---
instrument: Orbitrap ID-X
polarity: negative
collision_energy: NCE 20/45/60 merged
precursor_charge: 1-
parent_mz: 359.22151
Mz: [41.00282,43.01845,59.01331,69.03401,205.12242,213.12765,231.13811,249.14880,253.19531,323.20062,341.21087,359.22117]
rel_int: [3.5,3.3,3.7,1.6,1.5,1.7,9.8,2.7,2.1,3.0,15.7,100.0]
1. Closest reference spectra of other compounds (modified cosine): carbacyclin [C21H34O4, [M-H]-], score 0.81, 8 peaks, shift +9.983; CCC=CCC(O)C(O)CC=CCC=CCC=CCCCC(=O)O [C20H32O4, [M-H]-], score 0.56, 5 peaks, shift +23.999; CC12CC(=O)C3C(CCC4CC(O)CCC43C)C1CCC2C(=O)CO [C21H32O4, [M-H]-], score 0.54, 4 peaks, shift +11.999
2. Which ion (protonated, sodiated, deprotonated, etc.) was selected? [M-H]-
3. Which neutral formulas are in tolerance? C12H30F2N6O4 (-2.4 ppm), C20H34F2OS (-2.9 ppm), C22H32O4 (-3.5 ppm); 12 CHNOPSFCl formulas within 5 ppm
4. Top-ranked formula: C22H32O4
5. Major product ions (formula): 341.21087 C22H29O3-, 231.13811 C15H19O2-, 59.01331 C2H3O2-, 43.01845 C2H3O-, 41.00282 C2HO-
6. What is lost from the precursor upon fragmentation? H2O (water) to 341.21087
7. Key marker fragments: 59.01331 = acetate or sugar cross-ring ion
8. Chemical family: Fatty Acyls / Eicosanoids
9. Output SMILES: CC#CCC(C)C(O)C=CC1C(O)CC2CC(=CCCCC(=O)O)CC21
10. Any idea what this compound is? Iloprost
